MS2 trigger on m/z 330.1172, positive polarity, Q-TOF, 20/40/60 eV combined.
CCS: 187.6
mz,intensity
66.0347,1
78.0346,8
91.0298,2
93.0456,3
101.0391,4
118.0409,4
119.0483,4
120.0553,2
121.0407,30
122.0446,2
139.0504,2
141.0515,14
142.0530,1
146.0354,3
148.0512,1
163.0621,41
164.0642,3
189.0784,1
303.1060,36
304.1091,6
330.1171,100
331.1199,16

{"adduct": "[M+H]+", "formula": "C16H13F2N5O", "fragments": "141.0515 C8H7F2+, 121.0407 C6H5N2O+, 101.0391 C8H5+", "smiles": "CC(NC(=O)c1ccnc(-n2cncn2)c1)c1cc(F)ccc1F"}
